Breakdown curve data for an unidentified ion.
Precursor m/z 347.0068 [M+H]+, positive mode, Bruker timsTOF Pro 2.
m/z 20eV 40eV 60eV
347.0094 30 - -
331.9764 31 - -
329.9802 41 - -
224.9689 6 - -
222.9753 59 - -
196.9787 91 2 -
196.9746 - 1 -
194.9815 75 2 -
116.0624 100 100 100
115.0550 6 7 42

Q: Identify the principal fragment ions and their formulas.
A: 329.9802 C12H13BrNO3S+, 222.9753 C10H8BrO+, 194.9815 C9H8Br+, 116.0624 C9H8+, 115.0550 C9H7+
Q: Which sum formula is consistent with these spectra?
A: C12H15BrN2O3S
Q: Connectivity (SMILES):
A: NS(=O)(=O)CCNC(=O)C1(c2ccc(Br)cc2)CC1
